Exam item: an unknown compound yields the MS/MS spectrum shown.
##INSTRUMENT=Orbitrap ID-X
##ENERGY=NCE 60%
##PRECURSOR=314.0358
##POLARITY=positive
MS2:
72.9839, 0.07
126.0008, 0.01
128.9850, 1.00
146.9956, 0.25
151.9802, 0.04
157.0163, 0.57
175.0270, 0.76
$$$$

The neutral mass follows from [M+H]+ as 314.0358 - 1.0073 = 313.0285 Da.
For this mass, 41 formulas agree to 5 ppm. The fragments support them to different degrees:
C11H12N3O4PS -0.3 ppm, 100%
C12H12ClN3O3S -0.9 ppm, 100%
C7H13Cl2N7OS +1.9 ppm, 100%
C8H13FN3O5PS -3.9 ppm, 100%
While C12H12ClN3O3S and C11H12N3O4PS explain an equal share of the peaks, the assignment goes to C12H12ClN3O3S (-0.9 ppm, RDBE 8).
Working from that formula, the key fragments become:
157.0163 C6H6ClN2O+, loss of C6H7NO2S
151.9802 C6H2NO2S+, loss of C6H11ClN2O
128.9850 C4H2ClN2O+, loss of C8H11NO2S
Observed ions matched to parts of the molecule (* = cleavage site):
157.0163 *C(=O)c1nn(CC)cc1Cl
151.9802 *C(=O)Nc1ccsc1C(*)=O
128.9850 *C(=O)c1nn(*)cc1Cl
The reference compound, CCn1cc(Cl)c(C(=O)Nc2ccsc2C(=O)OC)n1, has the formula C12H12ClN3O3S.
